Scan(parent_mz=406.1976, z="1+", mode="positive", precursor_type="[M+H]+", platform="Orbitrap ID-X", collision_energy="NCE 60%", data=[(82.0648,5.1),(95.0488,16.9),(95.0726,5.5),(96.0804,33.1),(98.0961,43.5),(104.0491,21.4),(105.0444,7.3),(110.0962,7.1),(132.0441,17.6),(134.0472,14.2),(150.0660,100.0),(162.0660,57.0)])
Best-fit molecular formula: C21H23N7O2
What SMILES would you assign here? n12cc(C)nc1ccc(OCC1CCN(C(=O)Cn3nnc4ccccc43)CC1)n2
